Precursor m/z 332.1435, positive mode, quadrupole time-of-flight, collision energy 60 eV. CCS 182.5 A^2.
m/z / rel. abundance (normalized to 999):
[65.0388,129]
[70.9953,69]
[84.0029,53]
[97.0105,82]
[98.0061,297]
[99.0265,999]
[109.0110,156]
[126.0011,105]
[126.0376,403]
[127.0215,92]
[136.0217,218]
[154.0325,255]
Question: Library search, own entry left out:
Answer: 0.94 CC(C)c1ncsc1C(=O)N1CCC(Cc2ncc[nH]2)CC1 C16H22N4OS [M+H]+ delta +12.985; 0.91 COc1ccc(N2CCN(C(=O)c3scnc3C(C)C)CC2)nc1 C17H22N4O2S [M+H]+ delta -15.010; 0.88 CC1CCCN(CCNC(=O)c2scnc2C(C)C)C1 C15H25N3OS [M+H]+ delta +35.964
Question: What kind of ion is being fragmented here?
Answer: [M+H]+
Question: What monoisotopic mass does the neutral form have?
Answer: 331.1354
Question: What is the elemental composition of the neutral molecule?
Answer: C17H21N3O2S
Question: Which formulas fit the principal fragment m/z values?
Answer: 154.0325 C7H8NOS+; 136.0217 C7H6NS+; 126.0376 C6H8NS+
Question: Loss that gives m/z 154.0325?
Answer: C10H14N2O
Question: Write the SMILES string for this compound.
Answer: CC(C)c1ncsc1C(=O)N1CCN(c2ccccc2O)CC1
